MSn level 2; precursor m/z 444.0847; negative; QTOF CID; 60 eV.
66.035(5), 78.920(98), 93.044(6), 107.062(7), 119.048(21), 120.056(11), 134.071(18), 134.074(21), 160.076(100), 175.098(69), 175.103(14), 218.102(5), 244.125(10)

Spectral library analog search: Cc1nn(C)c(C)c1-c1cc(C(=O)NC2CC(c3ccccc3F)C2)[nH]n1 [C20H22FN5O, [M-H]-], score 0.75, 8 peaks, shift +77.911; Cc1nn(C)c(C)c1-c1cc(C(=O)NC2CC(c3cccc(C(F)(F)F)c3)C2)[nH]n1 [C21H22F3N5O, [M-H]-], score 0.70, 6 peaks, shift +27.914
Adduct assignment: [M-H]-
Molecular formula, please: C20H21BrFN5O
Ion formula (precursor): C20H20BrFN5O-
Any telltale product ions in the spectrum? 78.920 = bromide
Structure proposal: Cc1nn(C)c(C)c1-c1cc(C(=O)NC2CC(c3ccc(F)c(Br)c3)C2)[nH]n1
